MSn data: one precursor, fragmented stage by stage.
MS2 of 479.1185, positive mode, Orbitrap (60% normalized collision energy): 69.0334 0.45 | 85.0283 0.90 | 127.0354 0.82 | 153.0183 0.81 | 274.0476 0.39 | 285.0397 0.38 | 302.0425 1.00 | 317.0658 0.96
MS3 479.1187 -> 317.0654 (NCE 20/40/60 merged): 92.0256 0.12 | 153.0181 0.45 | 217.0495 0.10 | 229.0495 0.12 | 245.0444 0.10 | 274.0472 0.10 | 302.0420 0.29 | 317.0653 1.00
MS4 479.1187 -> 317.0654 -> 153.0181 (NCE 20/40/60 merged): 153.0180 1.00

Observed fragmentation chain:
C22H23O12+ -(C6H10O5)-> C16H13O7+
{"adduct": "[M+H]+", "formula": "C22H22O12", "class": "Flavonoids / Flavonoid glycosides", "np_class": "Shikimates and Phenylpropanoids > Flavonoids", "smiles": "COc1cc(-c2oc3cc(O)cc(O)c3c(=O)c2OC2OC(CO)C(O)C(O)C2O)ccc1O", "name": "isorhamnetin-3-O-glucoside"}
